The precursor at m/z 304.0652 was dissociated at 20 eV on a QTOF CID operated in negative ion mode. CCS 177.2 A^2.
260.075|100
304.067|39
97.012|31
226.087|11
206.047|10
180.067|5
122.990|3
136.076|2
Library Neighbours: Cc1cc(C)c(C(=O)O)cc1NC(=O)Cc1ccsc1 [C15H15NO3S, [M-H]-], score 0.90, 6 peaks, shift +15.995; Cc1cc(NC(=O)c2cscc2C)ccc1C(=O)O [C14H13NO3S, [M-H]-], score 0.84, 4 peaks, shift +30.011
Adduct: [M-H]-
Formula: C15H15NO4S
Precursor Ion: C15H14NO4S-
Fragments: 260.075 C14H14NO2S-; 206.047 C10H8NO4-; 97.012 C5H5S-
Smiles: COCc1cc(NC(=O)Cc2cccs2)cc(C(=O)O)c1
